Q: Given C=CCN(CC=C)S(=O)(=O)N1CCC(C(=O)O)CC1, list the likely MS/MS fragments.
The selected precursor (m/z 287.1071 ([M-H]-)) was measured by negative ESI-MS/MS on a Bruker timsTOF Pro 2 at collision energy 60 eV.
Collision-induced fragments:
+++ (30-100%): m/z 63.963 [O2S-], 64.970 [HO2S-], 79.958 [O3S-], 88.994 [C2H3NOS-]
++ (5-30%): m/z 79.982 [H2NO2S-], 80.052 [C5H6N-], 80.966, 91.981 [CH2NO2S-], 108.042, 108.047 [C6H6NO-], 110.061 [C6H8NO-], 167.123
CCS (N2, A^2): 166.0
